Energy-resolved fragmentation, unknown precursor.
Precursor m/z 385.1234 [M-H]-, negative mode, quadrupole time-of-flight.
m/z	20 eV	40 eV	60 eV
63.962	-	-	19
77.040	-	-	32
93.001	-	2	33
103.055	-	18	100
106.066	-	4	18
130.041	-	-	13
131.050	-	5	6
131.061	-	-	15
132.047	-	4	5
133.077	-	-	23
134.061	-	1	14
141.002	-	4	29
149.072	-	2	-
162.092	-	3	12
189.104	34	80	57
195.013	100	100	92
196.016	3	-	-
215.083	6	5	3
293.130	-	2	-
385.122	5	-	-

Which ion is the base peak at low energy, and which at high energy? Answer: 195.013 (C9H7O3S-) and 103.055 (C8H7-), respectively.
1. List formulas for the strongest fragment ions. 195.013 C9H7O3S-, 189.104 C11H13N2O-, 162.092 C10H12NO-, 141.002 C6H5O2S-, 134.061 C8H8NO-, 133.077 C8H9N2-, 131.061 C8H7N2-, 130.041 C9H6O-
2. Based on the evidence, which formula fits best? C20H22N2O4S
3. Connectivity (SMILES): c1(C(=O)NC2CC2)ccc(C)c(NC(=O)c2ccccc2S(=O)(=O)CC)c1
